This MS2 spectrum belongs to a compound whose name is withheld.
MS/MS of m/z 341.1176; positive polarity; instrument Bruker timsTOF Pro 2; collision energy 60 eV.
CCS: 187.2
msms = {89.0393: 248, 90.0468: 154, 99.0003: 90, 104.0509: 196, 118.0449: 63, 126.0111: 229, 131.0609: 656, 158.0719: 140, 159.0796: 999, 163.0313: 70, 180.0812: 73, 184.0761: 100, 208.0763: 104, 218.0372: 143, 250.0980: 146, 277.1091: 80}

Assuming [M+H]+, what neutral mass results? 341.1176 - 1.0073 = 340.1103 Da.
Mass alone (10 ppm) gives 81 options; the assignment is C18H17ClN4O, error +3.6 ppm, RDBE 12.
Fragment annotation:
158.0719 C9H8N3+, loss of C9H10ClNO
126.0111 C6H5ClN+, loss of C12H13N3O
104.0509 C7H6N+, loss of C11H12ClN3O
90.0468 C7H6+, loss of C11H12ClN4O
89.0393 C7H5+, loss of C11H13ClN4O
Substructure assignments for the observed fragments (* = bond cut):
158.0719 *c1ccc(-n2cncn2)c(C)c1
126.0111 *N(*)c1ccccc1Cl
90.0468 *c1ccc(*)c(C)c1
89.0393 *c1ccc(*)c(C)c1
Top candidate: N-(2-chlorophenyl)-N-ethyl-3-methyl-4-(1H-1,2,4-triazol-1-yl)benzamide, C18H17ClN4O, SMILES CCN(C(=O)c1ccc(-n2cncn2)c(C)c1)c1ccccc1Cl
